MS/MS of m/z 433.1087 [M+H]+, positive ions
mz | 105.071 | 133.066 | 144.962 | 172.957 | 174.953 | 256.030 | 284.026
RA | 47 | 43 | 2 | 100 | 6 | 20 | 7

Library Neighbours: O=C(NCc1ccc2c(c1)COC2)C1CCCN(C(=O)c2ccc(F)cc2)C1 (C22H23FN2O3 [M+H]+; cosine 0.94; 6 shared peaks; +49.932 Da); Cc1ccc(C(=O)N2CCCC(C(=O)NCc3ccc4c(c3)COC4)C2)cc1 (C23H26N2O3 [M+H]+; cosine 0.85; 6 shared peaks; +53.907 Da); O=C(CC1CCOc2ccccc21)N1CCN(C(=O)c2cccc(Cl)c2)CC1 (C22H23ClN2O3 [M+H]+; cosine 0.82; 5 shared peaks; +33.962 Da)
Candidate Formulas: C19H25ClO7S (+1.1 ppm), C22H22Cl2N2O3 (+1.6 ppm), C16H23Cl2N6O2P (+4.0 ppm), C10H22Cl2N10O3S (+9.3 ppm); 297 CHNOPSFCl formulas within 10 ppm
Formula: C22H22Cl2N2O3
Precursor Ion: C22H23Cl2N2O3+
Rdbe: 12
Smiles: O=C(NCc1ccc2c(c1)COC2)C1CCCN(C(=O)c2ccc(Cl)c(Cl)c2)C1
Name: 1-(3,4-dichlorobenzoyl)-N-[(1,3-dihydro-2-benzofuran-5-yl)methyl]piperidine-3-carboxamide
Instrument: Bruker timsTOF Pro 2
Collision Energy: 40 eV
Ccs: 205.6
